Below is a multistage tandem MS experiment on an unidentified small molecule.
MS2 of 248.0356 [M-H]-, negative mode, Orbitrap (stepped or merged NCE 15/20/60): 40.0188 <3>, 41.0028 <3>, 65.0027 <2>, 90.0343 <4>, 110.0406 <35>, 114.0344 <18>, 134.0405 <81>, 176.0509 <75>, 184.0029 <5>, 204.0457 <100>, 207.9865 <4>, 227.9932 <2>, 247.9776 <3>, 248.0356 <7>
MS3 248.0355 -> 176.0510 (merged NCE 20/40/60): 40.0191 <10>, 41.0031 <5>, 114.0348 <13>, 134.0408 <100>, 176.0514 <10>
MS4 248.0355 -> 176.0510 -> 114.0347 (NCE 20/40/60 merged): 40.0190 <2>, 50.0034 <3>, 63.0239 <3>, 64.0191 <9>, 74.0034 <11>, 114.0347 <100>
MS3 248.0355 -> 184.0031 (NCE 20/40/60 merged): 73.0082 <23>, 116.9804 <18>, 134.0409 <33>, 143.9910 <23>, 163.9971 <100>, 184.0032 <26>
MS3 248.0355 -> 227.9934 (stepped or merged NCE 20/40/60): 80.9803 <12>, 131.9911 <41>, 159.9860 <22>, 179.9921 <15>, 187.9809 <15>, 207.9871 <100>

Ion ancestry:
C12H7FNO4- -(C2O3)-> C10H7FNO-
formula: C12H8FNO4
smiles: OC(=O)c1coc(C(=O)Nc2cccc(F)c2)c1
